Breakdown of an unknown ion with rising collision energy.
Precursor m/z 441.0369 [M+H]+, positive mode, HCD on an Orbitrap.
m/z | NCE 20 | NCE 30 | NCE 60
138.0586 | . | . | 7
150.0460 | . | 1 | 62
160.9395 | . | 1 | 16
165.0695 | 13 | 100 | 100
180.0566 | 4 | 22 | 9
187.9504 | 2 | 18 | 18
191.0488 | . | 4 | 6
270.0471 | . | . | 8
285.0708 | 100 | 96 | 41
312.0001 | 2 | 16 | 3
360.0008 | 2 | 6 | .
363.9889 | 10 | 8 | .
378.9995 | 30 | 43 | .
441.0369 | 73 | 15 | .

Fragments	378.9995 C15H10BrF2N4O+, 363.9889 C15H9BrF2N3O+, 187.9504 C6H4BrFN+, 180.0566 C8H7FN3O+
Formula	C17H15BrF2N4O3
Smiles	Cn1cnc2c(F)c(Nc3ccc(Br)cc3F)c(C(=O)NOCCO)cc21
Name	Binimetinib
